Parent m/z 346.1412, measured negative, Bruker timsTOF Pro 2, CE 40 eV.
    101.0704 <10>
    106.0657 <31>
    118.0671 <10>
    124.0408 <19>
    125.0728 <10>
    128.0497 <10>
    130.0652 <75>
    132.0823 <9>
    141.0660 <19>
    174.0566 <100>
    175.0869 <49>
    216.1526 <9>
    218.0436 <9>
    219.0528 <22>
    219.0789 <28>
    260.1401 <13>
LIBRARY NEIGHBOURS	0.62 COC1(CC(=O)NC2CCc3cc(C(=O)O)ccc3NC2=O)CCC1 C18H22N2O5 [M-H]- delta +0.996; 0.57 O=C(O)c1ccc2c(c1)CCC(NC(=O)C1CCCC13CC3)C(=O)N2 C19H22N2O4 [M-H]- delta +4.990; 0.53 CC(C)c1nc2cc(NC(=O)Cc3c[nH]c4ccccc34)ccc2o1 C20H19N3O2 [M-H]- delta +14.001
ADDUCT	[M-H]-
CANDIDATE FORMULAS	C17H21N3O5 (+1.0 ppm), C15H26FN3OS2 (-4.8 ppm), C10H18FN9O4 (+5.5 ppm); 61 CHNOPSFCl formulas within 10 ppm
FORMULA	C17H21N3O5
FRAGMENTS	219.0789 C11H11N2O3-, 219.0528 C11H9NO4-, 175.0869 C10H11N2O-, 174.0566 C10H8NO2-, 141.0660 C6H9N2O2-, 130.0652 C9H8N-, 124.0408 C6H6NO2-, 106.0657 C7H8N-
SMILES	CC(=O)NC(C)(C)C(=O)NC1CCc2cc(C(=O)O)ccc2NC1=O
